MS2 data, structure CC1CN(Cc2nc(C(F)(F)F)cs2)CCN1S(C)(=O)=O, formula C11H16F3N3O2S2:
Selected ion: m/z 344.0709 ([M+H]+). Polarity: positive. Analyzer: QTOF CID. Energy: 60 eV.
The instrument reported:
large (above 30% of base peak) | 70.0656 [C4H8N+] 84.0813 [C5H10N+] 97.0764 [C5H9N2+] 111.0920 [C6H11N2+] 191.0851 [C7H15N2O2S+]
medium (5-30%) | 82.0656 [C5H8N+] 113.1075 [C6H13N2+] 165.9933 [C5H3F3NS+]
